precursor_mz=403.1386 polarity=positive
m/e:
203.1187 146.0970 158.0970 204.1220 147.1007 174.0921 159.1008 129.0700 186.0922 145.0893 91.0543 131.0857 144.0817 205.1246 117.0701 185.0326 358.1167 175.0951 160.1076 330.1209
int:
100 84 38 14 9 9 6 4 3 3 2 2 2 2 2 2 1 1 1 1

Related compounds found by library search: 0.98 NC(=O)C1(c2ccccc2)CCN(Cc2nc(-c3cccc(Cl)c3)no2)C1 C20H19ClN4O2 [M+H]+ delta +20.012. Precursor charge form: [M+H]+. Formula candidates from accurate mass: C15H15FN10O3 (+0.2 ppm), C20H17F3N4O2 (+2.4 ppm), C14H19F5N4O4 (-3.3 ppm), C21H23ClN2O4 (-8.2 ppm); 170 CHNOPSFCl formulas within 10 ppm. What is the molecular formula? C20H17F3N4O2. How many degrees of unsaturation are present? 13. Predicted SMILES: NC(=O)C1(c2ccccc2)CCN(Cc2nc(-c3cc(F)c(F)c(F)c3)no2)C1. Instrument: Bruker timsTOF Pro 2. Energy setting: 40 eV. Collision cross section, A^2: 195.1.
